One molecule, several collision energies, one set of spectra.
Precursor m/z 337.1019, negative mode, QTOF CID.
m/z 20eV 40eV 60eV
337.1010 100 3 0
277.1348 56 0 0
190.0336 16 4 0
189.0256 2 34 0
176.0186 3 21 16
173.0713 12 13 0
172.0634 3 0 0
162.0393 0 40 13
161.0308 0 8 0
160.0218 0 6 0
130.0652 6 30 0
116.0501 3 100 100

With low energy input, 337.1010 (C19H17N2O2S-) is the prominent product ion; with high energy input, 116.0501 (C8H6N-) is.
{"adduct": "[M-H]-", "fragments": "190.0336 C10H8NOS-; 189.0256 C10H7NOS-; 176.0186 C9H6NOS-; 162.0393 C9H8NS-; 130.0652 C9H8N-; 116.0501 C8H6N-", "formula": "C19H18N2O2S", "smiles": "CC(NC(=O)Cn1cc(-c2ccccc2)sc1=O)c1ccccc1"}
